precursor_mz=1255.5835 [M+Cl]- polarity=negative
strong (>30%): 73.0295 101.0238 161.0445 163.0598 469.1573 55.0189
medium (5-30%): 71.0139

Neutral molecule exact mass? 1220.6190. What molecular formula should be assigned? C59H96O26. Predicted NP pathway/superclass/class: Terpenoids; Triterpenoids. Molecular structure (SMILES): C1CC2(C)C(CCC3(C)C2CC=C2C4CC(C)(C)CCC4(C(=O)OC4OC(COC5OC(CO)C(OC6OC(C)C(O)C(O)C6O)C(O)C5O)C(O)C(O)C4O)CCC23C)C(C)(C)C1OC1OCC(O)C(O)C1OC1OC(CO)C(O)C(O)C1O. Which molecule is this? Ciwujianoside A1. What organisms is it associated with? Eleutherococcus senticosus, Anemone flaccida and 1 more. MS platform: Orbitrap ID-X, MSn scans merged into one pseudo-MS2. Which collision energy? merged NCE 20/30/40/60.
